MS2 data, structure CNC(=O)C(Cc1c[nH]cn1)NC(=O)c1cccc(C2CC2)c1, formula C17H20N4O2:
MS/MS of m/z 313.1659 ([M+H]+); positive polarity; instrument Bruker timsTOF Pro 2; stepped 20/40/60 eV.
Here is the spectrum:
High (above 30% of base peak): m/z 115.0551 [C9H7+] 145.0658 [C10H9O+] 254.1294 [C15H16N3O+]
Mid (5-30%): m/z 91.0550 [C7H7+] 117.0705 [C9H9+] 282.1245 [C16H16N3O2+] 313.1668 [C17H21N4O2+]
Low (below 5%): m/z 95.0614 [C5H7N2+] 295.1560 [C17H19N4O+]
Ion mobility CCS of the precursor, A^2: 183.4
